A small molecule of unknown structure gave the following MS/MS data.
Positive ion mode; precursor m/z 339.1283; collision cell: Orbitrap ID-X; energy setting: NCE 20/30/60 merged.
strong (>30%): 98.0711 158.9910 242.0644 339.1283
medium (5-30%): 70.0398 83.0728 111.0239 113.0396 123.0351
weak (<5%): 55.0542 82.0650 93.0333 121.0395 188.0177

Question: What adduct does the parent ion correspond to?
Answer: [M+H]+
Question: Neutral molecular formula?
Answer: C15H19FN4O2S
Question: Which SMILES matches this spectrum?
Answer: CCn1cnnc1C1CCCCN1S(=O)(=O)c1ccccc1F
Question: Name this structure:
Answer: 2-(4-ETHYL-4H-1,2,4-TRIAZOL-3-YL)-1-(2-FLUOROBENZENESULFONYL)PIPERIDINE
